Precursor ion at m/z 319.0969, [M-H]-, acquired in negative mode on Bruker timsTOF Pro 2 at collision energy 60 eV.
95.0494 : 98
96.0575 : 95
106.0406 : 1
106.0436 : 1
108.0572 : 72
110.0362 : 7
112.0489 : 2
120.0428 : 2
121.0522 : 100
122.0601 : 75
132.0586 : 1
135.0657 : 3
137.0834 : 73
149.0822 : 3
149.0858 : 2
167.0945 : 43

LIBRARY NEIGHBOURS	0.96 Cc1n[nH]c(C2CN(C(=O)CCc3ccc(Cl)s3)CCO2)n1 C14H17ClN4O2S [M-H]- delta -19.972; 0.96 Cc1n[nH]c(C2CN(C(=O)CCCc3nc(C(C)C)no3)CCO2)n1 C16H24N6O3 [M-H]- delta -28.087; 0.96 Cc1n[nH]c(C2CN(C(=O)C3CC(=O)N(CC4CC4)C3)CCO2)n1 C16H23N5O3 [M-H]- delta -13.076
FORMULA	C15H17ClN4O2
FRAGMENTS	167.0945 C7H11N4O-, 137.0834 C6H9N4-, 121.0522 C5H5N4-, 108.0572 C5H6N3-, 96.0575 C4H6N3-
GROUPS	amide, benzene ring, morpholine, aryl chloride
SMILES	C1C(c2nc(C)n[nH]2)OCCN1C(=O)Cc1ccccc1Cl
